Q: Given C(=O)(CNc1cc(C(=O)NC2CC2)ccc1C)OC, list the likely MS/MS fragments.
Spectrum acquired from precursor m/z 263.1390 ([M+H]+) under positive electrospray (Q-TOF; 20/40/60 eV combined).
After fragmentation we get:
77.038	4	C6H5+
91.054	35	C7H7+
117.058	27	C8H7N+
118.066	55	C8H8N+
120.080	3	C8H10N+
146.061	4	C9H8NO+
178.088	10	C10H12NO2+
206.082	100	C11H12NO3+
Collision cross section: 160.5
